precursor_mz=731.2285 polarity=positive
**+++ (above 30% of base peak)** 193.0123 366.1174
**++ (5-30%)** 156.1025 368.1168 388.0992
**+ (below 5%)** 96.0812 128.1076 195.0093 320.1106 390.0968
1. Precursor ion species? [2M+H]+
2. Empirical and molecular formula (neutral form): C18H20FNO4S
3. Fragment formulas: 366.1174 C18H21FNO4S+; 156.1025 C8H14NO2+
4. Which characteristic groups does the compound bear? carboxylic acid; amide; methoxy; benzene ring; piperidine; thiophene; aryl fluoride
5. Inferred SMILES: COCC1(C(=O)O)CCN(C(=O)c2sc3cc(F)ccc3c2C)CC1
6. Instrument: Bruker timsTOF Pro 2
7. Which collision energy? stepped 20/40/60 eV
8. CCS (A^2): 264.6
